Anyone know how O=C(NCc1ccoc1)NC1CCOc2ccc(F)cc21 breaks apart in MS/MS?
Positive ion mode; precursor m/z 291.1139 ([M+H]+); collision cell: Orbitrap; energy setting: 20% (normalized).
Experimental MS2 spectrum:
151.055=100.0 [C9H8FO+], 141.066=22.1 [C6H9N2O2+], 73.039=11.8 [C2H5N2O+], 98.060=10.8 [C5H8NO+], 168.082=2.3 [C9H11FNO+]
